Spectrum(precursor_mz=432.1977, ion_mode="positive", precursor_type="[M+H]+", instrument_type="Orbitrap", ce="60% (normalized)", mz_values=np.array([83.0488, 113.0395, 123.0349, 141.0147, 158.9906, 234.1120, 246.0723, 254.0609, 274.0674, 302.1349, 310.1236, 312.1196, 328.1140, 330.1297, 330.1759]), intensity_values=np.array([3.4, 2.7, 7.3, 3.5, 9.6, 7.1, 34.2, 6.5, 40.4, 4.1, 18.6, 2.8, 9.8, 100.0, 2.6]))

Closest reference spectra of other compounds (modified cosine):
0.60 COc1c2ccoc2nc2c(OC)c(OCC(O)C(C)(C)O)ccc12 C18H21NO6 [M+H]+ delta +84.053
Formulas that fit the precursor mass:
C20H32ClFN3O2P (-0.1 ppm), C24H27F2NO4 (-0.9 ppm), C16H29ClF3N5O3 (-1.6 ppm), C19H31ClFN5OS (-4.1 ppm), C15H29N9O2S2 (+4.3 ppm); 65 CHNOPSFCl formulas within 5 ppm
Molecular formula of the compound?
C24H27F2NO4
Fragment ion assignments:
330.1297 C19H18F2NO2+, 328.1140 C19H16F2NO2+, 310.1236 C19H17FNO2+, 302.1349 C18H18F2NO+, 274.0674 C15H10F2NO2+, 254.0609 C15H9FNO2+, 246.0723 C14H10F2NO+, 234.1120 C13H16NO3+
Annotated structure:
CC1=C(C(=O)OCC2CCCO2)C(c2ccc(F)c(F)c2)C2=C(CC(C)(C)CC2=O)N1
